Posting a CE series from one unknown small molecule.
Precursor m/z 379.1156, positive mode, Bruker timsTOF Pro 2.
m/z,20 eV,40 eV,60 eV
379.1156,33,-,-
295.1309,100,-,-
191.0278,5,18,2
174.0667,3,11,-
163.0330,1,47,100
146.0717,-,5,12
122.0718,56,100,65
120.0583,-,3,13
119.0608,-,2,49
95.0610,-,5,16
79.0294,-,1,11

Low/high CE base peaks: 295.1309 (C15H15N6O+) / 163.0330 (C8H7N2S+).
adduct: [M+H]+
fragments: 295.1309 C15H15N6O+; 191.0278 C9H7N2OS+; 174.0667 C9H8N3O+; 163.0330 C8H7N2S+; 146.0717 C8H8N3+; 122.0718 C6H8N3+; 119.0608 C7H7N2+; 79.0294 C4H3N2+
formula: C16H16F2N6OS
smiles: c1cccc2nc(SC(F)F)n(CC(=O)NCCNc3cnccn3)c12
